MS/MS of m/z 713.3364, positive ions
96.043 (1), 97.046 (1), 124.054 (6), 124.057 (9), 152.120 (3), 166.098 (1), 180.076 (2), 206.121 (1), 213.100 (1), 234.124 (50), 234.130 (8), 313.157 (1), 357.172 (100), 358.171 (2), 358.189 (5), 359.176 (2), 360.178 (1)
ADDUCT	[2M+H]+
NEUTRAL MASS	356.1649
FORMULA	C19H21FN4O2
FRAGMENTS	357.172 C19H22FN4O2+; 234.124 C12H16N3O2+; 124.054 C7H7FN+
SMILES	O=C(C1CC(=O)N(c2ccccc2F)C1)N1CCC(c2ccn[nH]2)CC1
NAME	1-(2-fluorophenyl)-4-[4-(1H-pyrazol-5-yl)piperidine-1-carbonyl]pyrrolidin-2-one
INSTRUMENT	Bruker timsTOF Pro 2
COLLISION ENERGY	20/40/60 eV combined
CCS	253.2
